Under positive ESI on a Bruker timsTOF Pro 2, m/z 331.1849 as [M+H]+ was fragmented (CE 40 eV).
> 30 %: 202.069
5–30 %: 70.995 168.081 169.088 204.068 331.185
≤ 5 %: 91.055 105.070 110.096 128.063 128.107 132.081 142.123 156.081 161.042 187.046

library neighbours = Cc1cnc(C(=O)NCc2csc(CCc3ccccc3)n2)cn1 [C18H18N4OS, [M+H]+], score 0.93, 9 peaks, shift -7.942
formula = C19H26N2OS
fragments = 202.069 C12H12NS+; 128.107 C7H14NO+
groups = alcohol; tertiary amine; benzene ring; piperidine; thiazole
smiles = CC1CCN(Cc2csc(CCc3ccccc3)n2)CC1CO
